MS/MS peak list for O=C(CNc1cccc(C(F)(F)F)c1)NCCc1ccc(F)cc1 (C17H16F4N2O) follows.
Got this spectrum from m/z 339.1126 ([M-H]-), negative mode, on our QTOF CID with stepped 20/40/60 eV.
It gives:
x <- c(217.0597, 339.1147, 145.0278, 109.0462, 199.0488)
intensity <- c(100, 25, 5, 5, 5)
annotation <- c("C9H8F3N2O-", "C17H15F4N2O-", NA, "C7H6F-", "C9H6F3N2-")
